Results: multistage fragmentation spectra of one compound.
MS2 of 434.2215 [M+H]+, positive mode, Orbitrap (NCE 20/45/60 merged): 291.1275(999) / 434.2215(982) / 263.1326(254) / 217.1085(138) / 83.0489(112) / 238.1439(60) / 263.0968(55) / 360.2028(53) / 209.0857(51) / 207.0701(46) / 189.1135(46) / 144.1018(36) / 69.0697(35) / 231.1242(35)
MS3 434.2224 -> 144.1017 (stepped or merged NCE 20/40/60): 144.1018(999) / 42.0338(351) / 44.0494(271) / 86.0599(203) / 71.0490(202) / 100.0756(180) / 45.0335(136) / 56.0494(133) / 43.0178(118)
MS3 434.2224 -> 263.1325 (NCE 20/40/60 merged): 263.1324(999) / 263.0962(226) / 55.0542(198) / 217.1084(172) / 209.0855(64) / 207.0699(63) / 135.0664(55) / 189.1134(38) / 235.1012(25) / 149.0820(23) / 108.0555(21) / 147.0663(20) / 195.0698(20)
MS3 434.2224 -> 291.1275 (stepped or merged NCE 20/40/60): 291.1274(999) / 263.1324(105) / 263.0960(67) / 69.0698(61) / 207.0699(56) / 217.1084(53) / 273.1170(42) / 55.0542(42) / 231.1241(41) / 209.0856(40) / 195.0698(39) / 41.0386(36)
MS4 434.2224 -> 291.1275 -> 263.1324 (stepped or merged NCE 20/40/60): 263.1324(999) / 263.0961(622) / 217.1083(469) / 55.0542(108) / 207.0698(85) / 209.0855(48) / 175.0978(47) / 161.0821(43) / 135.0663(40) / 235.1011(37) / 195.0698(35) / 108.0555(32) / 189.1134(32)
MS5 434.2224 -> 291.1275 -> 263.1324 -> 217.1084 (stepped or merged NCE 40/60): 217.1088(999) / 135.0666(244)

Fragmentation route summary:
C21H32N5O3S+ -(C14H18N4OS)-> C7H14NO2+
C21H32N5O3S+ -(C8H13NO3)-> C13H19N4S+
C21H32N5O3S+ -(C7H13NO2)-> C14H19N4OS+ -(CO)-> C13H19N4S+
State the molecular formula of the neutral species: C21H31N5O3S
Ontology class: Azaspirodecane derivatives
Compound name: 8-{1-[2-(THIOMORPHOLIN-4-YL)PYRIMIDIN-5-YL]PIPERIDINE-4-CARBONYL}-1,4-DIOXA-8-AZASPIRO[4.5]DECANE
Identify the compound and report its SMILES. C1CN(C(=O)C2CCN(c3cnc(N4CCSCC4)nc3)CC2)CCC12OCCO2
